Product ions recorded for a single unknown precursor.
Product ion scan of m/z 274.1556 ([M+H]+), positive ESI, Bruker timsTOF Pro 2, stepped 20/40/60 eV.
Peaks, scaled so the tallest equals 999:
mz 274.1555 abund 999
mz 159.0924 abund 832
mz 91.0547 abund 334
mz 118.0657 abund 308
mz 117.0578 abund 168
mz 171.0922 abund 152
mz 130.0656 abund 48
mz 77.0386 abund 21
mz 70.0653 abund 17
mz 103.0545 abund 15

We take [M+H]+, so the intact neutral weighs 274.1556 - 1.0073 = 273.1483 Da.
10 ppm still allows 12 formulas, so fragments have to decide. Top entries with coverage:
C8H19N9S -0.3 ppm, 46%
C12H20FN3O3 -2.0 ppm, 20%
C15H19N3O2 +2.2 ppm, 100%
C10H20ClN7 +5.3 ppm, 20%
C8H16FN9O +7.8 ppm, 100%
Tied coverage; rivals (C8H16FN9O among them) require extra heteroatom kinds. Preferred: C15H19N3O2, +2.2 ppm, RDBE 8.
Fragments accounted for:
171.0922 C11H11N2+, loss of C4H9NO2
159.0924 C10H11N2+, loss of C5H9NO2
Cleavage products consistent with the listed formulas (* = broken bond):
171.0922 *Cc1cnc(C)n1-c1ccccc1
159.0924 *c1cnc(C)n1-c1ccccc1
ID: Cc1ncc(CNCC2COCO2)n1-c1ccccc1  FORMULA: C15H19N3O2
